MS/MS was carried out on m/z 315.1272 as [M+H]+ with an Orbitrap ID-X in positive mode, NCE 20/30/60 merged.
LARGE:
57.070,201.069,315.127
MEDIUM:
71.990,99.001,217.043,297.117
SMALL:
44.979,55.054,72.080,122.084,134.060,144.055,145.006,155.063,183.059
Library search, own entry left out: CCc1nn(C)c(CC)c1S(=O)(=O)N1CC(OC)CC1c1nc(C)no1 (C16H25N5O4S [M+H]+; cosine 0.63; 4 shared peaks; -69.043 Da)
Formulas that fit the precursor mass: C15H20ClFN2O2 (+0.6 ppm), C16H18N4OS (-0.7 ppm), C13H16F2N4O3 (+2.8 ppm); 22 CHNOPSFCl formulas within 5 ppm
MolecularFormula: C16H18N4OS
In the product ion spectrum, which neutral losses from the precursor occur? H2O (water) to 297.117
Predicted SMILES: CC(C)CNc1nc(C(=O)Nc2cccc3[nH]ccc23)cs1
